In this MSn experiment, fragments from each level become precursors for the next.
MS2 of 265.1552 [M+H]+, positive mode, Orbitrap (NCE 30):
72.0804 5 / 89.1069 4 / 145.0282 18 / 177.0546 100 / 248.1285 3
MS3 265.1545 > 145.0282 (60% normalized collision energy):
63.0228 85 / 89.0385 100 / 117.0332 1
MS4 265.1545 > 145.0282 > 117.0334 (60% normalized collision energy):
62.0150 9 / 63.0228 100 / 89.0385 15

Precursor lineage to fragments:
C14H21N2O3+ -(C5H16N2O)-> C9H5O2+ -(CO)-> C8H5O+
What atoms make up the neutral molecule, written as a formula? C14H20N2O3
What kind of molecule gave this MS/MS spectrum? Phenylpropanoids and polyketides / Cinnamic acids and derivatives
Pathway/superclass/class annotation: Alkaloids > Ornithine alkaloids
Molecular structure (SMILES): C(CN)CCNC(=O)C=Cc1ccc(O)c(OC)c1
Identified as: Feruloylputrescine
